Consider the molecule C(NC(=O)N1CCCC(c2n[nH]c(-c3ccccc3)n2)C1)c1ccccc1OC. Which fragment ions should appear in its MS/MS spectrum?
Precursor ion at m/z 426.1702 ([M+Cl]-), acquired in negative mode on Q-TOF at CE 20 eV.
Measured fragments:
strong (>30%): 227.1300
medium (5-30%): 202.1243 330.1313 390.1936
weak (<5%): 227.0816
CCS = 208.5
